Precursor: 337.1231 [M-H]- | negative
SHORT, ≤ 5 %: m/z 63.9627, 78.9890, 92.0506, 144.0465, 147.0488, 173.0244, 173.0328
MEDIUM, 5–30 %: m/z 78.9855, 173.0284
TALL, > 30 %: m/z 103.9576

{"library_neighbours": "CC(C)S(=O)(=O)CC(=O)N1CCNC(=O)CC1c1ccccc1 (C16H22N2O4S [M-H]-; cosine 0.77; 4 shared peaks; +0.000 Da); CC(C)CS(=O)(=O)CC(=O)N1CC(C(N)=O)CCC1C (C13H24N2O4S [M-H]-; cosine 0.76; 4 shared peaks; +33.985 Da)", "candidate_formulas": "C16H19F5O2 (-0.4 ppm), C16H22N2O4S (+1.0 ppm), C19H18F4O (+3.0 ppm), C15H27ClO4S (-4.4 ppm), C12H18N8O2S (+9.0 ppm); 66 CHNOPSFCl formulas within 10 ppm", "formula": "C16H22N2O4S", "groups": "amide, sulfone, benzene ring", "smiles": "NC(=O)CCN(C(=O)CS(=O)(=O)C1CCCC1)c1ccccc1", "instrument": "Bruker timsTOF Pro 2", "collision_energy": "60 eV", "ccs": "182.1"}
